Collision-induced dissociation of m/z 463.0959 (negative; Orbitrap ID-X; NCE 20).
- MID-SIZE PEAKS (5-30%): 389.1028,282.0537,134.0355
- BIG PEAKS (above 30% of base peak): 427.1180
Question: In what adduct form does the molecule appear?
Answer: [M-H]-
Question: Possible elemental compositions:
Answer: C22H18Cl2N8 (+0.1 ppm), C15H28O12S2 (+2.1 ppm), C20H22ClF4N2O2P (-2.5 ppm), C21H21ClF4O5 (+3.9 ppm); 201 CHNOPSFCl formulas within 5 ppm
Question: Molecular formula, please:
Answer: C22H18Cl2N8
Question: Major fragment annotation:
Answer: 427.1180 C22H16ClN8-
Question: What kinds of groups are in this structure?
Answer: nitrile; benzene ring; pyridine; imidazole; pyrimidine; aryl chloride
Question: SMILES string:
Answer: Clc1ccc(-c2nc(NCCNc3ccc(C#N)cn3)ncc2-c2ncc(C)[nH]2)c(Cl)c1
